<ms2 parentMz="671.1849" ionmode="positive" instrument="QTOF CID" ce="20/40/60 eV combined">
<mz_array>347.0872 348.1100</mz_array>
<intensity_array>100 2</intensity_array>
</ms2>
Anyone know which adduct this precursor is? [2M+Na]+. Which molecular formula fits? C15H20N2O2S2. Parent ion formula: C30H40N4NaO4S4+.
